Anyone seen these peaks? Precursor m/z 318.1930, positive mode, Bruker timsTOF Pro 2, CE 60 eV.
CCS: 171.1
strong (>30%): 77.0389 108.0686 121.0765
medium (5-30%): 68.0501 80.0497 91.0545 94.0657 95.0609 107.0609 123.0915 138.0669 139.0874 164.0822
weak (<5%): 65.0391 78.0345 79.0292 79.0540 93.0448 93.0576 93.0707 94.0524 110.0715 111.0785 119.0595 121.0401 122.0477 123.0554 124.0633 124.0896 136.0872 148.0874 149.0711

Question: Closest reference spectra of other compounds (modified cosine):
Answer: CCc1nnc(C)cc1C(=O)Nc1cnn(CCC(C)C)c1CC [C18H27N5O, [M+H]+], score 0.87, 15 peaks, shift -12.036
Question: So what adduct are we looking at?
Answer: [M+H]+
Question: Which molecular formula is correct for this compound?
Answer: C16H23N5O2
Question: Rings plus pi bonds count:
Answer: 8
Question: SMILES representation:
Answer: CCc1nnc(C)cc1C(=O)Nc1c(C)nn(CCOC)c1C
